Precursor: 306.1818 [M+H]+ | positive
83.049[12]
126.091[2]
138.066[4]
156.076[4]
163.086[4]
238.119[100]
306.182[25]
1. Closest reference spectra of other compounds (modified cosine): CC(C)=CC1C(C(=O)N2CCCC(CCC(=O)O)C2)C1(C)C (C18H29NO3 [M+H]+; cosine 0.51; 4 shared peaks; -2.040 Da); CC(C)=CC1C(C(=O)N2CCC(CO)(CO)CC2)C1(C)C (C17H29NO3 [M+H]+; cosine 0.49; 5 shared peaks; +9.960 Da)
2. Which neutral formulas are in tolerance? C9H23N9OS (-0.3 ppm), C13H24FN3O4 (-1.8 ppm), C16H23N3O3 (+1.9 ppm), C14H25F2N3S (+2.6 ppm), C14H28NO4P (-3.5 ppm); 7 CHNOPSFCl formulas within 5 ppm
3. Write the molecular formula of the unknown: C16H23N3O3
4. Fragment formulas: 238.119 C11H16N3O3+, 138.066 C6H8N3O+, 83.049 C5H7O+
5. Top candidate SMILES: O=C(c1ccnn1C1CCCC1)N1CCOCC12CCOC2
6. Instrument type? Orbitrap ID-X
7. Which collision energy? NCE 20%
